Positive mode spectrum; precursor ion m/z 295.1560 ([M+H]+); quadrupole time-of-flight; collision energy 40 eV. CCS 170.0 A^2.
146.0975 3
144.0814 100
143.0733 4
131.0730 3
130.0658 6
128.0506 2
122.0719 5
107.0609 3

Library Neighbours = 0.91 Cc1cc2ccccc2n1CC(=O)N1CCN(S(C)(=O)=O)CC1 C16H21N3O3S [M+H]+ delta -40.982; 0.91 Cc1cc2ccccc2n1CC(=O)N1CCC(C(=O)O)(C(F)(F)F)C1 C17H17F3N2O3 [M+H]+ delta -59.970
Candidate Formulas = C14H19FN4O2 (-1.6 ppm), C17H18N4O (+2.3 ppm), C12H18F4N4 (+6.7 ppm), C13H24ClFN2O2 (-7.9 ppm); 21 CHNOPSFCl formulas within 10 ppm
Formula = C17H18N4O
Precursor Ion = C17H19N4O+
Fragments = 144.0814 C10H10N+; 130.0658 C9H8N+; 122.0719 C6H8N3+
Groups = amide; benzene ring; indole; pyrazole
Smiles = Cc1cc2ccccc2n1CC(=O)N1CCc2[nH]ncc2C1
